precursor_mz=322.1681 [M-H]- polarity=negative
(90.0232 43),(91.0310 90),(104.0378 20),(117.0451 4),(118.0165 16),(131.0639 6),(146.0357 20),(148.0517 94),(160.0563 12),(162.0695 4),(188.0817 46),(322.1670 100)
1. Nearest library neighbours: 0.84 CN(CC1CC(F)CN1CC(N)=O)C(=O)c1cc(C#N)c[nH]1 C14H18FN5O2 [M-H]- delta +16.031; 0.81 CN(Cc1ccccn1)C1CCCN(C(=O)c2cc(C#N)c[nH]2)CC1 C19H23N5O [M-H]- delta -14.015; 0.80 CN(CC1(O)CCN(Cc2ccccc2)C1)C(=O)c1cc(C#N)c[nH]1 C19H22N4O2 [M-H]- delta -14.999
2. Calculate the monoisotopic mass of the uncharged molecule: 323.1746
3. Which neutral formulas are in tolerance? C18H21N5O (+2.4 ppm), C14H29NO5S (-3.9 ppm), C15H31ClNO2P (-8.4 ppm), C12H26ClN5O3 (+9.2 ppm); 22 CHNOPSFCl formulas within 10 ppm
4. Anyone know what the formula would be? C18H21N5O
5. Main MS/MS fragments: 188.0817 C10H10N3O-, 148.0517 C7H6N3O-, 104.0378 C6H4N2-, 91.0310 C5H3N2-, 90.0232 C5H2N2-
6. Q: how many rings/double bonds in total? 11
7. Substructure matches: amide; tertiary amine; nitrile; pyridine; pyrrolidine
8. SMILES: c1(C#N)c[nH]c(C(=O)N(C)CC2CCN(C)C2c2cccnc2)c1
9. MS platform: Bruker timsTOF Pro 2
10. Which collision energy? 40 eV
11. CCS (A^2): 178.2
